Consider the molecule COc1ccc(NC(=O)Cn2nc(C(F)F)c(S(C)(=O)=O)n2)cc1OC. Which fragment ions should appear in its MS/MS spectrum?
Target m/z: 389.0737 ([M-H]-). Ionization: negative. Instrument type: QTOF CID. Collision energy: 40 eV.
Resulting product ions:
63.963:10[O2S-] 78.986:100[CH3O2S-] 112.032:5[C4H3FN3-] 118.992:4 126.047:9 196.000:100 210.016:3
Collision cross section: 188.6
